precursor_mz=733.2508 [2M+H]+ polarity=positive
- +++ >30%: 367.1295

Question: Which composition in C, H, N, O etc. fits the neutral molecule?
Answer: C20H18N2O5
Question: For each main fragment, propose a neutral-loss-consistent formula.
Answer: 367.1295 C20H19N2O5+
Question: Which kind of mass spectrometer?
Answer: Bruker timsTOF Pro 2
Question: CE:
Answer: 20 eV
Question: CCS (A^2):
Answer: 257.7
